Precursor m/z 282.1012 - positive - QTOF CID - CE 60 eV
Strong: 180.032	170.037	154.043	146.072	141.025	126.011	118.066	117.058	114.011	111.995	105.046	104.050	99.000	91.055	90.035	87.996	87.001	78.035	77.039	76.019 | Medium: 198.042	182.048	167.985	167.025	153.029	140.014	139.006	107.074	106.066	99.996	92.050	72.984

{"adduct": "[M+H]+", "candidate_formulas": "C10H19NO6S (+2.2 ppm), C13H16ClN3O2 (+2.9 ppm), C7H16F4N3O2P (+8.2 ppm), C9H20N3O3PS (-8.5 ppm); 25 CHNOPSFCl formulas within 10 ppm", "formula": "C13H16ClN3O2", "smiles": "CCCCn1nc(C)c2c(C(=O)O)c(Cl)c(C)nc21"}
